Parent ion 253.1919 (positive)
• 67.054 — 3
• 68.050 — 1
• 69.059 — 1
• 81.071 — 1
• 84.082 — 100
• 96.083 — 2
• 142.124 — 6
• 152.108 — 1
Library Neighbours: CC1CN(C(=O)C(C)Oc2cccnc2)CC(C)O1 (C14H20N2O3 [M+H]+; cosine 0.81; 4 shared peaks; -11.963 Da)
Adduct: [M+H]+
Candidate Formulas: C11H25FN2O3 (-1.2 ppm), C14H24N2O2 (+3.4 ppm), C7H21FN8O (+9.5 ppm); 5 CHNOPSFCl formulas within 10 ppm
Formula: C14H24N2O2
Precursor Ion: C14H25N2O2+
Smiles: O=C(C1CCCCN1)N1CC2CCCC(C1)C2O
Instrument: Bruker timsTOF Pro 2
Collision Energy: 60 eV
